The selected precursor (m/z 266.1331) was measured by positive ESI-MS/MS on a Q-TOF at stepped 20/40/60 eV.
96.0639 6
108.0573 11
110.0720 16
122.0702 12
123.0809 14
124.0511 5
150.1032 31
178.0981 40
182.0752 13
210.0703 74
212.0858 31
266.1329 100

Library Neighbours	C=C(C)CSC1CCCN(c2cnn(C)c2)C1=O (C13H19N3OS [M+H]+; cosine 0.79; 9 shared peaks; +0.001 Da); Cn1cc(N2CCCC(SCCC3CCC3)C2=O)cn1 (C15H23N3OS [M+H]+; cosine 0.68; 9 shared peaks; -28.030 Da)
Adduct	[M+H]+
Formula	C13H19N3OS
Precursor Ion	C13H20N3OS+
Fragments	212.0858 C9H14N3OS+; 210.0703 C9H12N3OS+; 178.0981 C9H12N3O+; 150.1032 C8H12N3+; 110.0720 C5H8N3+
Groups	lactam, thioether, pyrazole
Smiles	CC=CCSC1CCCN(c2cnn(C)c2)C1=O
